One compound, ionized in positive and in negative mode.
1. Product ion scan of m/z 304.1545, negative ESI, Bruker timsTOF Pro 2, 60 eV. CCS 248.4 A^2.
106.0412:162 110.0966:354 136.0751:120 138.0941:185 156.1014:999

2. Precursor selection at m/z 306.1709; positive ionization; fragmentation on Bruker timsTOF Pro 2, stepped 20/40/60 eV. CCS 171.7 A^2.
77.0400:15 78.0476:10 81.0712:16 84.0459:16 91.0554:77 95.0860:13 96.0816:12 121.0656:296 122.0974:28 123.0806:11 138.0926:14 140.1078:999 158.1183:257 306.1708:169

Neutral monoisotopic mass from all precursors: 305.1618 from 304.1545 as [M-H]-; 305.1636 from 306.1709 as [M+H]+.
FORMULA: C17H23NO4
FRAGMENTS: from the [M-H]- precursor, 156.1014 C8H14NO2-, 136.0751 C8H10NO-, 110.0966 C7H12N-, 106.0412 C7H6O-
NAME: 3-{1-[2-(3-methoxyphenyl)acetyl]piperidin-2-yl}propanoic acid
SMILES: COc1cccc(CC(=O)N2CCCCC2CCC(=O)O)c1
